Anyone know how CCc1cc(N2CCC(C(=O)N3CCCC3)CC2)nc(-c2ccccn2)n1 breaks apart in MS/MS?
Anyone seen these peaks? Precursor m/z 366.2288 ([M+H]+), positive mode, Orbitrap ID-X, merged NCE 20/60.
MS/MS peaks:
above 30% of base peak: [213.1134 366.2284]
5-30%: [98.0599 166.1226 184.0869 239.1292 267.1604 295.1554]
